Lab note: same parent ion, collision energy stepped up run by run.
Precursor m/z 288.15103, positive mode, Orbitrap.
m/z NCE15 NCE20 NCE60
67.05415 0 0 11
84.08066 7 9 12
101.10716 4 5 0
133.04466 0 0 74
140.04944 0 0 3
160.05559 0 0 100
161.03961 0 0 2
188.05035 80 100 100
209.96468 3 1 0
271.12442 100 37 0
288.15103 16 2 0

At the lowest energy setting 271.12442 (C16H16FN2O+) is the base peak; at the highest, 188.05035 (C11H7FNO+) is.
Adduct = [M+H]+
Fragments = 271.12442 C16H16FN2O+, 188.05035 C11H7FNO+, 160.05559 C10H7FN+, 84.08066 C5H10N+, 67.05415 C5H7+
Formula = C16H18FN3O
Smiles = NC(CNC(=O)c1c[nH]cc1-c1ccc(F)cc1)C1CC1
